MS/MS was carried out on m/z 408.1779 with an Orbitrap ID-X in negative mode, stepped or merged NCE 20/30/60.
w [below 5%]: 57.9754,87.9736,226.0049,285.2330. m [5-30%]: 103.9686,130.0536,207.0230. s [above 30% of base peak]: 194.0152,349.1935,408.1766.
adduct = [M-H]-
formula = C20H31N3O2S2
smiles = CCCCCCCCCCCCc1ccc(S(=O)(=O)Nc2nncs2)cc1
